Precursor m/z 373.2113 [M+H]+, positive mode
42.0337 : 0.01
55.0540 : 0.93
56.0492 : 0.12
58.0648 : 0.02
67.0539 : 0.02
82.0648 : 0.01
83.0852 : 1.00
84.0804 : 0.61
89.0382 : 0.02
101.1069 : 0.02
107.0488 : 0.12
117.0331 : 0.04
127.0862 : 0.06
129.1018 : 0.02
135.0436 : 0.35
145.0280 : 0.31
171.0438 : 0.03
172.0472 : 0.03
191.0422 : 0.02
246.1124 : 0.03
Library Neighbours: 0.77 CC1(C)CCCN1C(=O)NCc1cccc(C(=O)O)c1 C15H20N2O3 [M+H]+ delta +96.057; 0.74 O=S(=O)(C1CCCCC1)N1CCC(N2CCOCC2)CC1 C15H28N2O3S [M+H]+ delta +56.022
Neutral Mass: 372.2049
Formula: C21H28N2O4
Diagnostic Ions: 84.0804 = tetrahydropyridinium (piperidine type)
Rdbe: 9
Smiles: O=C(O)c1ccc(CC(=O)N2CCC(NC(=O)C3CCCCC3)CC2)cc1
Instrument: Orbitrap ID-X
Collision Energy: 60% (normalized)
